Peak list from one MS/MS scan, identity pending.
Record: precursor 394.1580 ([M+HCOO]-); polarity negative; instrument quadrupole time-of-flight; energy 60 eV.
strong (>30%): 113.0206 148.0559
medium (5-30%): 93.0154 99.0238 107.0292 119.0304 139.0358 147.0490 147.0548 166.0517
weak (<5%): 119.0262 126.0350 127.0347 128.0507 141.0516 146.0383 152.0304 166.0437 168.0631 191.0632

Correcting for [M+HCOO]-, the parent compound comes out at 394.1580 - 44.9982 = 349.1598 Da.
Taking C18H21F2N3O2 from the 51 candidates at 10 ppm (-1.1 ppm error, RDBE 9).
Explained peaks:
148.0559 C9H7FN-, loss of C10H15FN2O4
147.0548 C8H7N2O-, loss of C11H15F2NO3
147.0490 C9H6FN-, loss of C10H16FN2O4
139.0358 C8H5F2-, loss of C11H17N3O4
127.0347 C7H5F2-, loss of C12H17N3O4
119.0304 C8H4F-, loss of C11H18FN3O4
113.0206 C6H3F2-, loss of C13H19N3O4
107.0292 C7H4F-, loss of C12H18FN3O4
99.0238 C8H3-, loss of C11H19F2N3O4
The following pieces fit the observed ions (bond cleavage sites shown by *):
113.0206 *c1c(F)ccc(F)c1*
It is N-[1-(3,5-dimethyl-1,2-oxazol-4-yl)propan-2-yl]-5,8-difluoro-1,2,3,4-tetrahydroisoquinoline-2-carboxamide, C18H21F2N3O2; SMILES string Cc1noc(C)c1CC(C)NC(=O)N1CCc2c(F)ccc(F)c2C1.
